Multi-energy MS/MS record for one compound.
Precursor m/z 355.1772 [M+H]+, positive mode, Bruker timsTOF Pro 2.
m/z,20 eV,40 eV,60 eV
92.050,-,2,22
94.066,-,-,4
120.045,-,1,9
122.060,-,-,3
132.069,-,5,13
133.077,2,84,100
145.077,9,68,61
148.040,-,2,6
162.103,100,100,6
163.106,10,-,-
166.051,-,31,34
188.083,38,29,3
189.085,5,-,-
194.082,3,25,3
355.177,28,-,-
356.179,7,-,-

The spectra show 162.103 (C9H12N3+) as the strongest signal at low energy, with 133.077 (C8H9N2+) taking its place at high energy.
FRAGMENTS	194.082 C10H12NO3+, 188.083 C10H10N3O+, 166.051 C8H8NO3+, 162.103 C9H12N3+, 145.077 C9H9N2+, 133.077 C8H9N2+, 132.069 C8H8N2+, 92.050 C6H6N+
FORMULA	C19H22N4O3
SMILES	N(CCc1nc2ccccc2[nH]1)C(=O)c1[nH]c(C)c(C(=O)OCC)c1C
